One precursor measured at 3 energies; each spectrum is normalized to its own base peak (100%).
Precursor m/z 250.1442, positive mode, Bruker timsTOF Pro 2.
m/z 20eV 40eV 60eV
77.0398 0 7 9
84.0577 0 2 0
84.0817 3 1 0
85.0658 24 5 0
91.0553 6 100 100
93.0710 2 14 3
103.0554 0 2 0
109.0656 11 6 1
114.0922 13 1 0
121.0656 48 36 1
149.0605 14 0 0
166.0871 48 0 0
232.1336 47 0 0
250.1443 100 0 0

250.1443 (C14H20NO3+) rules the low-energy spectrum, and 91.0553 (C7H7+) rules the high-energy one.
Adduct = [M+H]+
Fragments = 232.1336 C14H18NO2+, 166.0871 C9H12NO2+, 149.0605 C9H9O2+, 121.0656 C8H9O+, 114.0922 C6H12NO+, 109.0656 C7H9O+, 93.0710 C7H9+, 91.0553 C7H7+
Formula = C14H19NO3
Smiles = Cc1cccc(OCC(=O)NCC2CCCO2)c1
Name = 2-(3-methylphenoxy)-N-[(oxolan-2-yl)methyl]acetamide
